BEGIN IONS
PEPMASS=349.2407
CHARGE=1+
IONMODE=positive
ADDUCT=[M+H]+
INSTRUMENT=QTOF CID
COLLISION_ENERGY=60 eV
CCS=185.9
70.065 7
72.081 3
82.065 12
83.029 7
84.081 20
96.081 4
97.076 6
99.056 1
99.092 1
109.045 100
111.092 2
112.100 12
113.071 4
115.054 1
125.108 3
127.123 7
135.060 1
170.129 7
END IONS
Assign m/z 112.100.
C6H12N2+
Name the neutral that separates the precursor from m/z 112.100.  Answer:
C13H18FN2O
Formula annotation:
C19H29FN4O
How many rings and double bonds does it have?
7
Chemical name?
1-[cyclobutyl(4-fluorophenyl)methyl]-3-[(1,4-dimethylpiperazin-2-yl)methyl]urea
Structure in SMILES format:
CN1CCN(C)C(CNC(=O)NC(c2ccc(F)cc2)C2CCC2)C1
